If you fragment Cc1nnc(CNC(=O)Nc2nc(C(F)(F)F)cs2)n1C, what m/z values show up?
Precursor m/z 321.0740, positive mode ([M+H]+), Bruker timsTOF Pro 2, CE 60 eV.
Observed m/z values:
98.0714 <6> (C4H8N3+)
110.0714 <100> (C5H8N3+)
153.0772 <14> (C6H9N4O+)
174.9783 <5> (C5HF2N2OS+)
CCS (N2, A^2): 170.0
